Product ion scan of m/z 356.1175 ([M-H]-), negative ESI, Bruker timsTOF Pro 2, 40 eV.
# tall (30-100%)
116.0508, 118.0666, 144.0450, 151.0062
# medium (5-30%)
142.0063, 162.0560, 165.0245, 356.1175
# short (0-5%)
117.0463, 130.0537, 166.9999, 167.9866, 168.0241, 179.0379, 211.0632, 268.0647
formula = C19H20ClN3O2
fragments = 165.0245 C8H6ClN2-, 151.0062 C7H4ClN2-, 144.0450 C9H6NO-, 118.0666 C8H8N-, 116.0508 C8H6N-
groups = amide; aniline nitrogen; benzene ring; pyridine; morpholine; aryl chloride
smiles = O=C(Nc1cccc(Cl)c1N1CCOCC1)C1CC1c1cccnc1
